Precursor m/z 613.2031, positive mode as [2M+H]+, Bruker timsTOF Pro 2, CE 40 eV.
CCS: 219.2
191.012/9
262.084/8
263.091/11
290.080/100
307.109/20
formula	C13H14F4N2O2
smiles	CC(C)(CNC(=O)c1cc(C(F)(F)F)ccc1F)C(N)=O
